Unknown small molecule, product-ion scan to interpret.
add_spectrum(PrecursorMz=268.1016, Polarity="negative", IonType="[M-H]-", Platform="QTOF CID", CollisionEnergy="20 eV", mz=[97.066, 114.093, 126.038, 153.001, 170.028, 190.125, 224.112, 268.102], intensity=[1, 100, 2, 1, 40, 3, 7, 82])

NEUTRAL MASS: 269.1086
NEUTRAL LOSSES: CO2 (carbon dioxide) to 224.112
FORMULA: C13H19NO3S
RDBE: 5
GROUPS: carboxylic acid; amide; thiophene
SMILES: CC(C)(C)CC(=O)NC(CC(=O)O)c1cccs1
NAME: 3-(3,3-dimethylbutanamido)-3-(thiophen-2-yl)propanoic acid
